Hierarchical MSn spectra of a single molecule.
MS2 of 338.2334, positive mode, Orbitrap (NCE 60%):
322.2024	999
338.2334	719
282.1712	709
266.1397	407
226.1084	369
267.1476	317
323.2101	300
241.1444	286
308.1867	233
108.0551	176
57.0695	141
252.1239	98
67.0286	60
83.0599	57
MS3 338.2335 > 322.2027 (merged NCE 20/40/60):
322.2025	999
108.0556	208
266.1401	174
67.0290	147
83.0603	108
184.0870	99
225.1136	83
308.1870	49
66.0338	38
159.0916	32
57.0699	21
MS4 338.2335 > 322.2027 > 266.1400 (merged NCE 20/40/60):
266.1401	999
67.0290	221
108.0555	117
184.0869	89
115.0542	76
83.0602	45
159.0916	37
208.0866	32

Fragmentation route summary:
C20H28N5+ -(CH4)-> C19H24N5+ -(C4H8)-> C15H16N5+
Adduct: [M+H]+
Formula: C20H27N5
Smiles: CCCCNc1cc(C)nc2nc(-c3ccc(C(C)(C)C)cc3)nn12
